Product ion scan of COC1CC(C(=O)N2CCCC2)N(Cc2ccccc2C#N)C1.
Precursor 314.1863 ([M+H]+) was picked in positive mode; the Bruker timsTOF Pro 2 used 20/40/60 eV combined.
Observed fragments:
m/z  INTENSITY
89.040  6
116.051  52
166.066  7
167.074  5
182.085  5
183.093  62
215.119  100
314.187  18
